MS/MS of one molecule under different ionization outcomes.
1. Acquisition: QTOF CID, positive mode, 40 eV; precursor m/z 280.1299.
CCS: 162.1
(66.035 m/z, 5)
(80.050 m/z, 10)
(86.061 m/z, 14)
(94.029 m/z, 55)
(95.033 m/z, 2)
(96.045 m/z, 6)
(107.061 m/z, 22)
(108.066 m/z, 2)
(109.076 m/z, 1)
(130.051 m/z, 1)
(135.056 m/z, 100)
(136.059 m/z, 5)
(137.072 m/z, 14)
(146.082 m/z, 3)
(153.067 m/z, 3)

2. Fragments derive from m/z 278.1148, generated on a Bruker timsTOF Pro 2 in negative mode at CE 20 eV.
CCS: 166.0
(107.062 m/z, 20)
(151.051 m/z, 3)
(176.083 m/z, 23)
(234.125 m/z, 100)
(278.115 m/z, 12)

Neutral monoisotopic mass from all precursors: 279.1226 from 280.1299 as [M+H]+; 279.1221 from 278.1148 as [M-H]-.
1. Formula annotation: C13H17N3O4
2. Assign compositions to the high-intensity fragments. from the [M+H]+ precursor, 137.072 C7H9N2O+, 135.056 C7H7N2O+, 107.061 C6H7N2+, 94.029 C5H4NO+, 86.061 C4H8NO+
3. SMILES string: Cc1ncc(C(=O)N2CCOCC2CC(=O)O)c(C)n1
